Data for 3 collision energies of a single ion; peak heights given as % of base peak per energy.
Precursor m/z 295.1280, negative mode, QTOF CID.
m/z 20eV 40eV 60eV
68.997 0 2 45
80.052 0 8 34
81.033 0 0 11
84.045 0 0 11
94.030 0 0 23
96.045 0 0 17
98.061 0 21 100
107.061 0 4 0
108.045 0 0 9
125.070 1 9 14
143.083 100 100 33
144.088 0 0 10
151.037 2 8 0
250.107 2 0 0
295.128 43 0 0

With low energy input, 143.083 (C6H11N2O2-) is the prominent product ion; with high energy input, 98.061 (C5H8NO-) is.
{"adduct": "[M-H]-", "fragments": "143.083 C6H11N2O2-, 98.061 C5H8NO-, 96.045 C5H6NO-, 94.030 C5H4NO-, 84.045 C4H6NO-, 81.033 C5H5O-, 68.997 CF3-", "formula": "C12H19F3N2O3", "smiles": "CC(C)(CC(=O)N1CCCC(O)(C(N)=O)C1)C(F)(F)F"}
